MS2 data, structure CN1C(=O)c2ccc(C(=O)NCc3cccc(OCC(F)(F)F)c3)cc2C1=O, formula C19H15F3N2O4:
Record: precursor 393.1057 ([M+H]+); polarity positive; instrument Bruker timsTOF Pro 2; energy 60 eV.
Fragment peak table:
Strong (30-100%): m/z 78.0466 [C6H6+] / 91.0545 [C7H7+] / 189.0532 [C9H8F3O+]
Medium (5-30%): m/z 77.0387 [C6H5+] / 103.0181 [C7H3O+] / 106.0417 [C7H6O+] / 107.0495 [C7H7O+]
Weak (0-5%): m/z 65.0387 [C5H5+] / 109.0452 / 141.0515 [C8H7F2+] / 160.0402 / 188.0346 [C10H6NO3+]
Ion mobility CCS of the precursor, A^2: 195.4
